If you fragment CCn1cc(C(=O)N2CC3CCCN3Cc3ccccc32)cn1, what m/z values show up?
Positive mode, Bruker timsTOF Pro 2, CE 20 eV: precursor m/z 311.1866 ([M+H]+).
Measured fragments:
strong (>30%): 123.056 [C6H7N2O+] 311.187 [C18H23N4O+]
medium (5-30%): 187.123 [C12H15N2+] 228.114 [C13H14N3O+]
weak (<5%): 95.024 [C4H3N2O+] 293.177 [C18H21N4+] 215.118 [C13H15N2O+]
